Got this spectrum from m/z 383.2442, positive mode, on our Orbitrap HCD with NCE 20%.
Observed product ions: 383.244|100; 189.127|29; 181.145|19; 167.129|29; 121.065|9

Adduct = [M+H]+
Neutral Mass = 382.2369
Formula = C22H30N4O2
Fragments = 189.127 C13H17O+; 167.129 C8H15N4+; 121.065 C8H9O+
Smiles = COc1ccccc1C1(C(=O)NCc2nnc3n2CCCCC3)CCCCC1
